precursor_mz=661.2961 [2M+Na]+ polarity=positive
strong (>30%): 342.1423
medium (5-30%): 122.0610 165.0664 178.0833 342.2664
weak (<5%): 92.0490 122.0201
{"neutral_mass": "319.1532", "formula": "C16H21N3O4", "precursor_ion": "C32H42N6NaO8+", "smiles": "COc1cccnc1CNC(=O)c1cc(COC(C)(C)C)on1", "instrument": "Bruker timsTOF Pro 2", "collision_energy": "60 eV", "ccs": "274.2"}
